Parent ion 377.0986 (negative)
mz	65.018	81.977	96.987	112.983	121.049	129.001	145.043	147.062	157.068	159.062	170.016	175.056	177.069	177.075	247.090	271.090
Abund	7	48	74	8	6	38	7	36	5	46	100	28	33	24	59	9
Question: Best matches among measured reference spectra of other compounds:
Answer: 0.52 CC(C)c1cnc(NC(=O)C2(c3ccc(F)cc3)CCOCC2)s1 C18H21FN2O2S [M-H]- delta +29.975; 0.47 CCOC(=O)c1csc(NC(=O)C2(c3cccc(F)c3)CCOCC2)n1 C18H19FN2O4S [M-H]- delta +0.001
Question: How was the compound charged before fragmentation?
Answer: [M-H]-
Question: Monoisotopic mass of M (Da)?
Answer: 378.1050
Question: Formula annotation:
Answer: C18H19FN2O4S
Question: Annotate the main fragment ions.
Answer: 271.090 C15H15N2OS-, 159.062 C11H8F-, 147.062 C10H8F-
Question: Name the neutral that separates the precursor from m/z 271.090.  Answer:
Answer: C3H3FO3
Question: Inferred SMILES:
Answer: CCOC(=O)c1csc(NC(=O)C2(c3ccc(F)cc3)CCOCC2)n1
Question: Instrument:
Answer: Bruker timsTOF Pro 2
Question: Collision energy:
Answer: 60 eV
Question: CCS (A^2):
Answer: 193.2
